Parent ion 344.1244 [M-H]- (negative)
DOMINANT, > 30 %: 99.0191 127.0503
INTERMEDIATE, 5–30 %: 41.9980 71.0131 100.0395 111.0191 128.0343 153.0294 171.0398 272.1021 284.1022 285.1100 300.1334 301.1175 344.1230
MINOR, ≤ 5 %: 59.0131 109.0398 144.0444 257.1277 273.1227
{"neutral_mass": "345.1325", "candidate_formulas": "C13H23F3NO4P (0.0 ppm), C17H19N3O5 (-2.3 ppm), C13H15F4N7 (-2.4 ppm), C10H24N3O8P (+4.6 ppm), C18H23N3S2 (-4.8 ppm); 31 CHNOPSFCl formulas within 5 ppm", "formula": "C17H19N3O5", "fragments": "300.1334 C16H18N3O3-; 284.1022 C15H14N3O3-; 153.0294 C6H5N2O3-; 128.0343 C5H6NO3-; 127.0503 C5H7N2O2-; 111.0191 C4H3N2O2-; 99.0191 C3H3N2O2-; 71.0131 C3H3O2-", "neutral_losses": "CO2 (carbon dioxide) to 300.1334, C2H4O2 (acetic acid) to 284.1022", "rdbe": "10", "smiles": "COc1ccc2[nH]cc(CCN3C(=O)NC(CCC(=O)O)C3=O)c2c1", "instrument": "Orbitrap ID-X", "collision_energy": "30% (normalized)"}
